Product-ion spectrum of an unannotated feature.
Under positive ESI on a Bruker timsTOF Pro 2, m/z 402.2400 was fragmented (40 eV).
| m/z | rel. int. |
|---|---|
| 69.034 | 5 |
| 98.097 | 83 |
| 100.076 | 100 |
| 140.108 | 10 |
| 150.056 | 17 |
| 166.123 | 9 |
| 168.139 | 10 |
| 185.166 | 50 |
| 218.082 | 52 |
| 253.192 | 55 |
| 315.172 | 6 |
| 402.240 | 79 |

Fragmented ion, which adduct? [M+H]+. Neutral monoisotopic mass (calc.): 401.2315. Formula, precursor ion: C22H32N3O4+. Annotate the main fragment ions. 253.192 C14H25N2O2+; 218.082 C12H12NO3+; 185.166 C10H21N2O+; 100.076 C5H10NO+; 98.097 C6H12N+. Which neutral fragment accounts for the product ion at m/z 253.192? C8H7NO2. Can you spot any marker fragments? 100.076 = methylene-morpholinium. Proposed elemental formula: C22H31N3O4. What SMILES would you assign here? C(CCC(=O)N1CCCC(CN2CCOCC2)C1)Oc1ccc(C#N)cc1OC.
